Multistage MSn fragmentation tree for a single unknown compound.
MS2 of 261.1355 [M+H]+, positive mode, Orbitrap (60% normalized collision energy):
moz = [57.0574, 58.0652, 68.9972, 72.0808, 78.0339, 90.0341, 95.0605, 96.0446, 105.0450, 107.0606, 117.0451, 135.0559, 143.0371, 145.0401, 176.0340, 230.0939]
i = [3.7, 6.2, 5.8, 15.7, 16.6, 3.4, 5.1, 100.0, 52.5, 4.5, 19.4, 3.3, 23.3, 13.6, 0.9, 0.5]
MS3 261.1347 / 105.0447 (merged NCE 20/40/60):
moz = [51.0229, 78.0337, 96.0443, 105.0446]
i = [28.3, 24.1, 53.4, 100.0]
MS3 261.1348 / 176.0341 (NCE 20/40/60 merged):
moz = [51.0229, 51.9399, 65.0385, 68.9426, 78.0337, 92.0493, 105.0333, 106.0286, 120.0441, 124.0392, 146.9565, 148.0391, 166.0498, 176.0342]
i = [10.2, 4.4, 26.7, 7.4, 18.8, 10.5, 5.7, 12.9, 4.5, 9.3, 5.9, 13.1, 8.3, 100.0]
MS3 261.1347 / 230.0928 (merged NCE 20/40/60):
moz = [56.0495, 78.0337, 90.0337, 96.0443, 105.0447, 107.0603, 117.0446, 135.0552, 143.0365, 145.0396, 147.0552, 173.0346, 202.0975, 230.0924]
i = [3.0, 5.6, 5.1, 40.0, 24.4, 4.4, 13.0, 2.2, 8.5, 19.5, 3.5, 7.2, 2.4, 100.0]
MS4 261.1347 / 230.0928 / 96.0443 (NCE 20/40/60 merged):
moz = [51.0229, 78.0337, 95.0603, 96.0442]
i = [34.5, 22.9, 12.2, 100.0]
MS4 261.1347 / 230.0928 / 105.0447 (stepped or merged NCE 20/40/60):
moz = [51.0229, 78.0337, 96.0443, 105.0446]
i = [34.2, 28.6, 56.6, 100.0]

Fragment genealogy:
C13H17N4O2+, minus C7H12N2O2 gives C6H5N2+
C13H17N4O2+, minus CH5N gives C12H12N3O2+, minus C7H6N2O gives C5H6NO+
C13H17N4O2+, minus CH5N gives C12H12N3O2+, minus C6H7NO2 gives C6H5N2+
- What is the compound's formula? C13H16N4O2
- Any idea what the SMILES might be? CNC(C)CNC(=O)c1cc(-c2ccccn2)no1
